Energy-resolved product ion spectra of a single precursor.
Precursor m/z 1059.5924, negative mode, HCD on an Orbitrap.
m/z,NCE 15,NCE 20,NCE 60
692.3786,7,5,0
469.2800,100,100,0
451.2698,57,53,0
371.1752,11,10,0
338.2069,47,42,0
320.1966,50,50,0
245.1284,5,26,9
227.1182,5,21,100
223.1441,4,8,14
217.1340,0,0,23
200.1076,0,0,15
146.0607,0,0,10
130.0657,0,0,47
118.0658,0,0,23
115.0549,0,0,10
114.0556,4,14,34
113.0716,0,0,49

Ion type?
[M+HCOO]-
Which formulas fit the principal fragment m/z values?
320.1966 C17H26N3O3-, 223.1441 C12H19N2O2-
Q: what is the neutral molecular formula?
C58H78N8O8
Candidate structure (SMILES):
CNC(C)C(=O)NC(C(=O)N1CCCC1C(=O)NC1c2ccccc2CC1OCC#CC#CCOC1Cc2ccccc2C1NC(=O)C1CCCN1C(=O)C(NC(=O)C(C)NC)C1CCCCC1)C1CCCCC1
